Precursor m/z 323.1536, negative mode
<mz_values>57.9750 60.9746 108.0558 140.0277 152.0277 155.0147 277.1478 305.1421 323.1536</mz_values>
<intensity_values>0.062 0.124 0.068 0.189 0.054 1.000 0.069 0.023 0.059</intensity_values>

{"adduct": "[M-H]-", "formula": "C15H24N4O2S", "precursor_ion": "C15H23N4O2S-", "rdbe": "6", "groups": "amide", "name": "2-[(5-cyclopropyl-1H-1,2,4-triazol-3-yl)sulfinyl]-N-(2,3-dimethylcyclohexyl)acetamide", "smiles": "C1(NC(=O)C[S+]([O-])c2n[nH]c(C3CC3)n2)CCCC(C)C1C", "instrument": "Orbitrap ID-X", "collision_energy": "30% (normalized)"}
